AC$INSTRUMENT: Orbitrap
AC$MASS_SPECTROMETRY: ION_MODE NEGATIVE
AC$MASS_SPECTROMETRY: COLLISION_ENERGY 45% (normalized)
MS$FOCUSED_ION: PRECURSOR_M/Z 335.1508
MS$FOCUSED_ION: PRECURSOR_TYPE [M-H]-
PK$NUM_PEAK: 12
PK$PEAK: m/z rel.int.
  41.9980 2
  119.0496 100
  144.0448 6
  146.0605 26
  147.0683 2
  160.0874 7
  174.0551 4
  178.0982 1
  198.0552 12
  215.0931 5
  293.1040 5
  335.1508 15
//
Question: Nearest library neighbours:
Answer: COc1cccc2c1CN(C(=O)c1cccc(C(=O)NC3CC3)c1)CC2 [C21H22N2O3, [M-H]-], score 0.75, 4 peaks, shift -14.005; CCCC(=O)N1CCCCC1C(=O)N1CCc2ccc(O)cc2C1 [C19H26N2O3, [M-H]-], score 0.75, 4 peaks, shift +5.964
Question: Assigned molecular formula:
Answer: C19H20N4O2
Question: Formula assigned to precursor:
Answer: C19H19N4O2-
Question: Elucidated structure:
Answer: CC(C)n1ncc2cc(C(=O)N3CCc4ccc(O)cc4C3)cnc21
